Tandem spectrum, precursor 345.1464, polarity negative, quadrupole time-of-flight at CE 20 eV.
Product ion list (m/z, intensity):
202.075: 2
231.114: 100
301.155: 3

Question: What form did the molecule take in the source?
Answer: [M-H]-
Question: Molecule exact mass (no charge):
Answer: 346.1529
Question: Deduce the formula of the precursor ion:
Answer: C18H21N2O5-
Question: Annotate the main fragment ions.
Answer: 231.114 C13H15N2O2-
Question: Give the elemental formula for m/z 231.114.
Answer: C13H15N2O2-
Question: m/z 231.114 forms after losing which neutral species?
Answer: C5H6O3
Question: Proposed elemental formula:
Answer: C18H22N2O5
Question: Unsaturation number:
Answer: 9
Question: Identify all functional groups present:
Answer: carboxylic acid; amide; imide; benzene ring
Question: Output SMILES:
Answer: CCC1(c2ccc(NC(=O)C(C)(C)C(=O)O)cc2)CCC(=O)NC1=O
